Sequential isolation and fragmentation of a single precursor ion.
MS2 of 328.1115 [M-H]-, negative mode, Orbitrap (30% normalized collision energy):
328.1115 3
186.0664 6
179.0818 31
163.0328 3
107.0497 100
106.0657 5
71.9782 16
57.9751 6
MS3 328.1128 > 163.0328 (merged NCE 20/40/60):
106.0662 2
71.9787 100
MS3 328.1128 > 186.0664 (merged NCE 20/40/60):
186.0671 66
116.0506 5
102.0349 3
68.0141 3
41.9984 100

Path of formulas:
C17H18N3O2S- -(C9H11NO2)-> C8H7N2S-
Q: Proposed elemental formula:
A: C17H19N3O2S
Q: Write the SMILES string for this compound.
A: Cc1cccc(OCC(=O)NNC(=S)NCc2ccccc2)c1
